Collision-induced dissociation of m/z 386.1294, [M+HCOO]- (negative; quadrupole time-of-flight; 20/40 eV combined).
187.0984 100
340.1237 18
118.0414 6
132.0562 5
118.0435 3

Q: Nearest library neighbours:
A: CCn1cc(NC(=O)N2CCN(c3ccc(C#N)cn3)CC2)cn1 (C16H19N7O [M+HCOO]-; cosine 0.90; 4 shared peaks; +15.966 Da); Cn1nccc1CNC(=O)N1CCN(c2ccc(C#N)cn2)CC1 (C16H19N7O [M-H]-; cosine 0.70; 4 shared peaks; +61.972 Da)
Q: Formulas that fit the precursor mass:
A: C17H19N5OS (+0.5 ppm), C16H21ClFN3O2 (+1.7 ppm), C13H27NO5S2 (-5.5 ppm), C10H24N5O4PS (+7.4 ppm), C14H23N5OS2 (-9.4 ppm); 52 CHNOPSFCl formulas within 10 ppm
Q: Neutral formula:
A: C17H19N5OS
Q: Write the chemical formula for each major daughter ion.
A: 340.1237 C17H18N5OS-, 187.0984 C10H11N4-, 132.0562 C7H6N3-, 118.0414 C6H4N3-
Q: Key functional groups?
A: nitrile, urea, pyridine, piperazine, thiophene
Q: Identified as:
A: 4-(4-cyanopyridin-2-yl)-N-[(3-methylthiophen-2-yl)methyl]piperazine-1-carboxamide
Q: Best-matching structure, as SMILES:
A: Cc1ccsc1CNC(=O)N1CCN(c2cc(C#N)ccn2)CC1
